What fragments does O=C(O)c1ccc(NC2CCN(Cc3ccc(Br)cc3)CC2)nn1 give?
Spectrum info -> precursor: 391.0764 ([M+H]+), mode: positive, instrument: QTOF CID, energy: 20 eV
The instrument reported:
# >30%
168.965; 252.038; 264.013; 347.087; 391.078
# 5-30%
150.103; 162.103; 197.991; 250.023
# <5%
266.028
CCS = 183.3
